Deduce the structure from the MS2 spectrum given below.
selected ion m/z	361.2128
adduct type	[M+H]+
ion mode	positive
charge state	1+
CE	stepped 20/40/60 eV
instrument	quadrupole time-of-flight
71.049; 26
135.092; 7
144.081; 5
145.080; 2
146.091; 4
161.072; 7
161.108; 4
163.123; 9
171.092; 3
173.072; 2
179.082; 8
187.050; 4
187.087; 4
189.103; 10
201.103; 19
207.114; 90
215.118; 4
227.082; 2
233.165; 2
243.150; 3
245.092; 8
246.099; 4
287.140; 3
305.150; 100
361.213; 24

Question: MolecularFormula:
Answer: C20H28N2O4
Question: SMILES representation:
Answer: Cc1ccc(NC(=O)OC(C)(C)C)c2c1N(C(=O)C1CCCO1)CCC2
Question: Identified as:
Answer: tert-butyl N-{8-methyl-1-[(2R)-oxolane-2-carbonyl]-1,2,3,4-tetrahydroquinolin-5-yl}carbamate
